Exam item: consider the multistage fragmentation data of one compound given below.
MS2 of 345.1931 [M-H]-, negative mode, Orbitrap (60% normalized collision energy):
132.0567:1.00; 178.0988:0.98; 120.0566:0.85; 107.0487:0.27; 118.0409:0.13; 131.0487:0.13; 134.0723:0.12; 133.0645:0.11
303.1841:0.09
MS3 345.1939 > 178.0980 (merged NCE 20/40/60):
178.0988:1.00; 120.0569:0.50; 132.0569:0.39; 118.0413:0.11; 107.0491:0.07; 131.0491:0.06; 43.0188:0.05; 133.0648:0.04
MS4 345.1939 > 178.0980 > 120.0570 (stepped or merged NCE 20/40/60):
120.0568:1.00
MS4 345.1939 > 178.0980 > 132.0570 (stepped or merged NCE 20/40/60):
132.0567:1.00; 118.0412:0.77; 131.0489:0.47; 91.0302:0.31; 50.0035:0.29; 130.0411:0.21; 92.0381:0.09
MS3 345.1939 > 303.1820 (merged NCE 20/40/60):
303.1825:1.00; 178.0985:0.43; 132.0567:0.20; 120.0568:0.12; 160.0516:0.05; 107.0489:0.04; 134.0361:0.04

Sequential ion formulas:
C18H25N4O3- -(C9H13NO2)-> C9H12N3O- -(C3H6O)-> C6H6N3-
C18H25N4O3- -(C9H13NO2)-> C9H12N3O- -(C2H6O)-> C7H6N3-
C18H25N4O3- -(C2H2O)-> C16H23N4O2-
Formula	C18H26N4O3
Smiles	CC(=O)NC1(C(=O)Nc2ccc(N3CCOCC3)cn2)CCCCC1
